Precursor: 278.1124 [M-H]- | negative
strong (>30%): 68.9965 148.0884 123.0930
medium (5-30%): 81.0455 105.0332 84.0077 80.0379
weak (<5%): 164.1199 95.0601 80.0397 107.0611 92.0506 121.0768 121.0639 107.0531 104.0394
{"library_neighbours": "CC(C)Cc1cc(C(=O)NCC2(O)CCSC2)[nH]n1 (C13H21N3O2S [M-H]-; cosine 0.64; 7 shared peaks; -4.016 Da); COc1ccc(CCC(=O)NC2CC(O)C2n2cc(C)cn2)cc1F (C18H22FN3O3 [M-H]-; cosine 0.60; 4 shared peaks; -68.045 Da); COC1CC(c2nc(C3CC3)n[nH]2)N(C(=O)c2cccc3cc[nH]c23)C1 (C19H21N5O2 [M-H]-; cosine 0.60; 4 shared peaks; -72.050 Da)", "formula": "C11H16F3N3O2", "rdbe": "4", "smiles": "CC(C)Cc1cc(C(=O)NCC(O)C(F)(F)F)[nH]n1", "instrument": "Bruker timsTOF Pro 2", "collision_energy": "60 eV", "ccs": "162.6"}
